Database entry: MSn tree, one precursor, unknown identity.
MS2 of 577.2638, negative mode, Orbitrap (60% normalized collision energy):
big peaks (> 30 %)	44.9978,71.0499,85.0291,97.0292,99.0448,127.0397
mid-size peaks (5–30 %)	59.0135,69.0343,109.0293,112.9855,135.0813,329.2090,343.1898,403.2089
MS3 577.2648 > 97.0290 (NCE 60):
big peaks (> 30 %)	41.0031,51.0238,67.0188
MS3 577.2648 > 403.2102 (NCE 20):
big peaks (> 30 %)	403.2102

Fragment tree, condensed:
C30H41O11- -(C25H36O9)-> C5H5O2-
C30H41O11- -(C7H10O5)-> C23H31O6-
{"adduct": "[M+HCOO]-", "formula": "C29H40O9", "np_class": "Terpenoids > Steroids > Cardenolides", "smiles": "CC1CC(O)C2(O)OC3CC4(C=O)C(CCC5C4CCC4(C)C(C6=CC(=O)OC6)CCC54O)CC3OC2O1"}
